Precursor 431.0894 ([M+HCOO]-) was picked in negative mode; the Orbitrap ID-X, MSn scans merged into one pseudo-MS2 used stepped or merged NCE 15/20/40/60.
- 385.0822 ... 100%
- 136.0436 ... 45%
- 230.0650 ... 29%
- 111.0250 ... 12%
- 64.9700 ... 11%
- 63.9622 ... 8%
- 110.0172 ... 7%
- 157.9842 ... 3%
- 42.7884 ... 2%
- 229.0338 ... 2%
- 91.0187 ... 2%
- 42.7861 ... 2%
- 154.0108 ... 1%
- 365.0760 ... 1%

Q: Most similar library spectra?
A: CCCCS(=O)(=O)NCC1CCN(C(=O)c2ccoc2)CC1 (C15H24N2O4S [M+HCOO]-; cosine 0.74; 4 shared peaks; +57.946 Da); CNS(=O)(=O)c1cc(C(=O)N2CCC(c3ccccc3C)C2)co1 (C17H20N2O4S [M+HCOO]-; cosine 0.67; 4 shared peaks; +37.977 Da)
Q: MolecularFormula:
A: C17H17F3N2O3S
Q: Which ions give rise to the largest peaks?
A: 385.0822 C17H16F3N2O3S-; 136.0436 C4H10NO2S-; 64.9700 HO2S-
Q: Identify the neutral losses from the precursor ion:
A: CH2O2 (formic acid from the adduct) to 385.0822
Q: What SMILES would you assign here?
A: CCC(C)NS(=O)(=O)c1ccc(F)c(C(=O)Nc2ccc(F)c(F)c2)c1
